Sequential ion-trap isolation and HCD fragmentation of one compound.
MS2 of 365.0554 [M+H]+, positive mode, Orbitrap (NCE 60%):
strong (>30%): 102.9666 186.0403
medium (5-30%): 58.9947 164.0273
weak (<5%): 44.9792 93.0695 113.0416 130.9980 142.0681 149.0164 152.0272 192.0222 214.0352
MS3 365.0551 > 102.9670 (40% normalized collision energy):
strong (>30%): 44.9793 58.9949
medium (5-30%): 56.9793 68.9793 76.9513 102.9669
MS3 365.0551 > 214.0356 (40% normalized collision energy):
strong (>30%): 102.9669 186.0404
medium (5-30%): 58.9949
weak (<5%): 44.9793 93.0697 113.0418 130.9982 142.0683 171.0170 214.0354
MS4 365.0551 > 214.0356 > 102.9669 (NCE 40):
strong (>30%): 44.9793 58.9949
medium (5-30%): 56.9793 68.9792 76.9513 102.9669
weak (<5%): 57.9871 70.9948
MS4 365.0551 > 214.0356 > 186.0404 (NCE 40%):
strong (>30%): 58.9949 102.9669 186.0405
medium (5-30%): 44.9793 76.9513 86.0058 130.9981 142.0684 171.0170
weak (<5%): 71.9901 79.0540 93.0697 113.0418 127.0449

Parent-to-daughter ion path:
C15H17N4OS3+ -(C6H5N3S)-> C9H12NOS2+ -(CO)-> C8H12NS2+
1. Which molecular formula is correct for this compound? C15H16N4OS3
2. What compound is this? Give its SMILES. n1snc2c(NC(=O)CSc3nc(C(C)(C)C)cs3)cccc12
